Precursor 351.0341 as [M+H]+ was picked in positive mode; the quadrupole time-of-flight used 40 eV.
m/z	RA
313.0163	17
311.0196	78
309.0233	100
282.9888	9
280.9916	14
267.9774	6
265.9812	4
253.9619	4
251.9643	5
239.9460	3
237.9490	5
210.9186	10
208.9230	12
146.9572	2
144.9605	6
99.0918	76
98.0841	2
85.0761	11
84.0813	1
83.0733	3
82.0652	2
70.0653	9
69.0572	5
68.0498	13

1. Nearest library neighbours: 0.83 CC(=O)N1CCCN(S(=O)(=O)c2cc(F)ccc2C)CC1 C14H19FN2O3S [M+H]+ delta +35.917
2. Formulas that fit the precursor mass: C13H13Cl2F5O (+1.3 ppm), C13H16Cl2N2O3S (+2.7 ppm), C19H8ClFN2O2 (+2.8 ppm), C10H4F2N10OS (+2.8 ppm), C9H12ClFN8S2 (-8.8 ppm); 148 CHNOPSFCl formulas within 10 ppm
3. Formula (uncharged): C13H16Cl2N2O3S
4. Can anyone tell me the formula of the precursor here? C13H17Cl2N2O3S+
5. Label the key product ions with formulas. 309.0233 C11H15Cl2N2O2S+; 280.9916 C9H11Cl2N2O2S+; 208.9230 C6H3Cl2O2S+; 144.9605 C6H3Cl2+; 99.0918 C5H11N2+; 85.0761 C4H9N2+; 70.0653 C4H8N+; 68.0498 C4H6N+
6. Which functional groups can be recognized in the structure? amide; sulfonamide; benzene ring; aryl chloride
7. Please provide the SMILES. CC(=O)N1CCCN(S(=O)(=O)c2cc(Cl)cc(Cl)c2)CC1
